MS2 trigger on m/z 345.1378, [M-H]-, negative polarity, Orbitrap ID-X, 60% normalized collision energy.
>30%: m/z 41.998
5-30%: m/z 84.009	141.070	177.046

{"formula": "C19H23ClN2O2", "fragments": "141.070 C11H9-, 84.009 C3H2NO2-, 41.998 CNO-", "diagnostic_ions": "41.998 = cyanate", "smiles": "c1(C(O)CNC(=O)C2(c3ccc(Cl)cc3)CCCC2)cccn1C"}
